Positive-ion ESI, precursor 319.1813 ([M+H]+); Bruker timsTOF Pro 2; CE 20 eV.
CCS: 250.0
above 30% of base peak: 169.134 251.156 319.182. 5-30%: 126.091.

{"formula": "C18H23FN2O2", "fragments": "251.156 C14H20FN2O+, 169.134 C9H17N2O+, 126.091 C7H12NO+", "smiles": "O=C(CCc1ccc(F)cc1)N1CCCN(C(=O)C2CC2)CC1"}
